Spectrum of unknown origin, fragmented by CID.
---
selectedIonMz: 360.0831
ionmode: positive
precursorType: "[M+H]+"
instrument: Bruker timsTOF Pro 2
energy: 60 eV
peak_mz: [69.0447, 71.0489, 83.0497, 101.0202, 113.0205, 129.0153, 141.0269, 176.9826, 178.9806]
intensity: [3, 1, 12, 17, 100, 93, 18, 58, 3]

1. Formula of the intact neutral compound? C14H15F2N3O4S
2. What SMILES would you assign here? Cc1noc(C2OCCC2CNS(=O)(=O)c2ccc(F)cc2F)n1
